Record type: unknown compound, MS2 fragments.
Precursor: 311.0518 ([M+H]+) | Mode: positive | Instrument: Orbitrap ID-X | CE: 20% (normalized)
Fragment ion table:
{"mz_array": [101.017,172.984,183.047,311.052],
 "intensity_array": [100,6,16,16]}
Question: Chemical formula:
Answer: C13H14N2O3S2
Question: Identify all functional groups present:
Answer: amide, methoxy, thioether, benzene ring, thiazole
Question: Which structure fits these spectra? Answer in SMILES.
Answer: COc1cccc(SCC(=O)Nc2nccs2)c1OC
